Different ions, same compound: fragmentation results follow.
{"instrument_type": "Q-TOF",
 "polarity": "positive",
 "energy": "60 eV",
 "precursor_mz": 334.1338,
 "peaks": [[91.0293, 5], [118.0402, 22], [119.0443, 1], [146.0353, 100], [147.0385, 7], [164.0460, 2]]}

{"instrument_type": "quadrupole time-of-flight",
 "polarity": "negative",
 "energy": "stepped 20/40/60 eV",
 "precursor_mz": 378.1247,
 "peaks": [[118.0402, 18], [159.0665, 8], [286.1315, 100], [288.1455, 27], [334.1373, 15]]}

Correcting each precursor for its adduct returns 333.1265 from 334.1338 as [M+H]+; 333.1265 from 378.1247 as [M+HCOO]-.
1. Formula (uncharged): C15H19N5O2S
2. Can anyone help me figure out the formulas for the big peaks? from the [M+HCOO]- precursor, 334.1373 C15H20N5O2S-; 288.1455 C14H18N5O2-; 286.1315 C14H16N5O2-; 118.0402 C6H4N3-
3. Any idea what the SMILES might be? c1ccn2cc(C(=O)N3CSCC3C(=O)NC(C)(C)C)nc2n1
4. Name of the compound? N-tert-butyl-3-{imidazo[1,2-a]pyrimidine-2-carbonyl}-1,3-thiazolidine-4-carboxamide
